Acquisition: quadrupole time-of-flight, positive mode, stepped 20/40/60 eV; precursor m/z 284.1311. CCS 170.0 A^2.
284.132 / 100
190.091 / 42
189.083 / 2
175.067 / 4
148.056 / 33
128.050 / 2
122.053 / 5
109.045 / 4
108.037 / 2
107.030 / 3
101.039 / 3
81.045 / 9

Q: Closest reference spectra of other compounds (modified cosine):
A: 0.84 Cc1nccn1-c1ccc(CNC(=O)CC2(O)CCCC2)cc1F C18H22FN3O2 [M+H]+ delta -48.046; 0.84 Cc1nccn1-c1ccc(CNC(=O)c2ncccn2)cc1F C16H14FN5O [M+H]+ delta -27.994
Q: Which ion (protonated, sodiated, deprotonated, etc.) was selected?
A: [M+H]+
Q: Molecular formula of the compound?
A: C15H14FN5
Q: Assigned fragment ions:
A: 190.091 C11H11FN2+; 175.067 C10H8FN2+; 109.045 C7H6F+; 81.045 C4H5N2+
Q: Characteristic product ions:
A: 109.045 = fluorobenzyl
Q: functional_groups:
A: benzene ring; imidazole; pyrimidine; aryl fluoride
Q: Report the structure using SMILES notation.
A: c1(C)nccn1-c1ccc(CNc2ncccn2)cc1F
